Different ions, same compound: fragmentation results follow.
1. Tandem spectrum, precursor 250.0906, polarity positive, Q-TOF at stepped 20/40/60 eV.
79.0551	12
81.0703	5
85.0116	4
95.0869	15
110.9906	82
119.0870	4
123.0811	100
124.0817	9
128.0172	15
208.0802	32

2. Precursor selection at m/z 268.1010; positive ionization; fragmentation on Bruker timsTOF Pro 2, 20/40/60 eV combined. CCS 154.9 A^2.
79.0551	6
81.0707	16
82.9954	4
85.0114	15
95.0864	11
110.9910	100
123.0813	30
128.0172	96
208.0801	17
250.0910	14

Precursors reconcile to 267.0939 from 250.0906 as [M+H-H2O]+, 267.0937 from 268.1010 as [M+H]+.
Q: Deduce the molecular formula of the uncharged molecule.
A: C13H17NO3S
Q: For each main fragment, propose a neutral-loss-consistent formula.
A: from the [M+H-H2O]+ precursor, 208.0802 C11H14NOS+; 128.0172 C5H6NOS+; 123.0811 C8H11O+; 110.9906 C5H3OS+; 95.0869 C7H11+
Q: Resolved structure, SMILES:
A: O=C(O)CC1(NC(=O)c2cccs2)CCCCC1
